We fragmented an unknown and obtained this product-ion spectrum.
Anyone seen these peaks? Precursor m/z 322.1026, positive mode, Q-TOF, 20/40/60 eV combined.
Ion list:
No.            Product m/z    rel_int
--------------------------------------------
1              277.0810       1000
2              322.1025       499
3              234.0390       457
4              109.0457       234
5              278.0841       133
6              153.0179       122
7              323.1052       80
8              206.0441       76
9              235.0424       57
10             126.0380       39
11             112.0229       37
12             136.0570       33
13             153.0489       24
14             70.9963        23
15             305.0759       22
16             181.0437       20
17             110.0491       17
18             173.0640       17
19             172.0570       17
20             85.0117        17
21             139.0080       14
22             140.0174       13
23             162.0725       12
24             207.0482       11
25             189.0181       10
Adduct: [M+H]+
Neutral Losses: CH3NO (formamide (or NH3 + CO)) to 277.0810
Formula: C15H16FN3O2S
Smiles: Cc1nc(Cc2ccc(F)cc2)sc1C(=O)NC(C)C(N)=O
